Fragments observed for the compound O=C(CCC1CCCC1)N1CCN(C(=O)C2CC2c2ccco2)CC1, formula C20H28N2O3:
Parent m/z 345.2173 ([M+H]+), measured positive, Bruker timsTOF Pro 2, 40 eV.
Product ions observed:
<peaks>
77.0389 / 33 "C6H5+"
79.0546 / 93 "C6H7+"
81.0700 / 5 "C6H9+"
85.0766 / 4 "C4H9N2+"
87.0919 / 88 "C4H11N2+"
97.1015 / 4 "C7H13+"
107.0496 / 77 "C7H7O+"
107.0861 / 10 "C8H11+"
135.0444 / 100 "C8H7O2+"
178.0867 / 5 "C10H12NO2+"
211.1793 / 4 "C12H23N2O+"
221.1284 / 8 "C12H17N2O2+"
</peaks>
Collision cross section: 189.6
